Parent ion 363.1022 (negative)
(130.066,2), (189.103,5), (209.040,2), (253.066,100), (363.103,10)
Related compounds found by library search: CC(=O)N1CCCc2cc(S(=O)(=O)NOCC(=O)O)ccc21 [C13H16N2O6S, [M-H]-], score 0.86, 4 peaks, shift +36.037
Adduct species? [M-H]-
Which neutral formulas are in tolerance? C17H20N2O5S (+0.5 ppm), C17H26ClFOS2 (-0.8 ppm), C10H23ClF2N6S2 (+3.4 ppm), C13H20N2O10 (-6.4 ppm), C17H17FN2O6 (+6.6 ppm); 122 CHNOPSFCl formulas within 10 ppm
MolecularFormula: C17H20N2O5S
What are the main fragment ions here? 253.066 C11H13N2O3S-
Annotation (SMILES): CC(=O)N1CCCc2cc(S(=O)(=O)NC3C=CC(C(=O)O)C3)ccc21
MS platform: Bruker timsTOF Pro 2
Energy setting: 20/40/60 eV combined
CCS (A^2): 180.0
